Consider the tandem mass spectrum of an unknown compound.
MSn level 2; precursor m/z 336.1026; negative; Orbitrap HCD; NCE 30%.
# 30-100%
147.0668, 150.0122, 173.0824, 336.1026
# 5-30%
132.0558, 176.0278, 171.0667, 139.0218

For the [M-H]- case the neutral comes to 336.1026 + 1.0073 = 337.1099 Da.
A 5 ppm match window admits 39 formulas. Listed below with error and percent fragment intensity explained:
C14H17FN5O2P -1.5 ppm, 97%
C15H17ClFN5O -2.0 ppm, 97%
C16H15N7S -3.2 ppm, 97%
C10H14F3N7O3 -3.4 ppm, 93%
C9H20N7O3PS +3.8 ppm, 96%
Fragment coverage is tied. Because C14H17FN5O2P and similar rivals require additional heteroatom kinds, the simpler C16H15N7S is chosen (-3.2 ppm; RDBE 13).
Subformula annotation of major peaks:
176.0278 C8H6N3S-, loss of C8H8N4
173.0824 C9H9N4-, loss of C7H5N3S
150.0122 C6H4N3S-, loss of C10H10N4
147.0668 C7H7N4-, loss of C9H7N3S
132.0558 C7H6N3-, loss of C9H8N4S
The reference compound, Cc1cc(NC2CN(c3ncnc4ccsc34)C2)n2nccc2n1, has the formula C16H15N7S.
